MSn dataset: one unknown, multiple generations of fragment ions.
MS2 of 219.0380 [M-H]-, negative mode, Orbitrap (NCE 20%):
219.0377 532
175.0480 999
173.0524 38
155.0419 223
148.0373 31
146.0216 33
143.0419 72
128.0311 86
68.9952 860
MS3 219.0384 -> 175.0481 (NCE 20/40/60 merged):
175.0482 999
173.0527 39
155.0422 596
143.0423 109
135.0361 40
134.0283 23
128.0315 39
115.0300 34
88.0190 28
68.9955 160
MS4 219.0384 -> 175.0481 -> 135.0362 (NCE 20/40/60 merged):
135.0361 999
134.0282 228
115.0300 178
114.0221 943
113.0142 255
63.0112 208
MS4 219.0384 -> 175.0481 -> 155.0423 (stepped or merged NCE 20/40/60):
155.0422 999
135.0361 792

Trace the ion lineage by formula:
C8H6F3N2O2- -(CO2)-> C7H6F3N2- -(F2H2)-> C7H4FN2-
C8H6F3N2O2- -(CO2)-> C7H6F3N2- -(FH)-> C7H5F2N2-
Provide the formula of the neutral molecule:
C8H7F3N2O2
Proposed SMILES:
O=C(O)CNc1ccc(C(F)(F)F)cn1
